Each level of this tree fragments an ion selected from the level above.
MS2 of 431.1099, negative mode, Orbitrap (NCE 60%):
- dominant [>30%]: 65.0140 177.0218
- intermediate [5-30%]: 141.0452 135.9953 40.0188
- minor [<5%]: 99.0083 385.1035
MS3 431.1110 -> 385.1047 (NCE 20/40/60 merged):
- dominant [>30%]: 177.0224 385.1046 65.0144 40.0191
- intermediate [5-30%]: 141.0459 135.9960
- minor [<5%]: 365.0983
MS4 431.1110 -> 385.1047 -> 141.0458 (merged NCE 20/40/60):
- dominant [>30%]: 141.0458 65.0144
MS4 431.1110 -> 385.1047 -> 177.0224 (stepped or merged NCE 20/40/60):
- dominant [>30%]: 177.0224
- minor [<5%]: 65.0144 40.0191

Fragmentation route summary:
C18H19ClF3N4O3- -(CH2O2)-> C17H17ClF3N4O- -(C8H12ClF3N2O)-> C9H5N2-
C18H19ClF3N4O3- -(CH2O2)-> C17H17ClF3N4O- -(C8H11F3N2O)-> C9H6ClN2-
Question: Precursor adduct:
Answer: [M+HCOO]-
Question: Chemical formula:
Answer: C17H18ClF3N4O
Question: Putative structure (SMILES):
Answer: O=C(NCC1CCN(CC(F)(F)F)C1)c1cc(-c2ccccc2Cl)n[nH]1
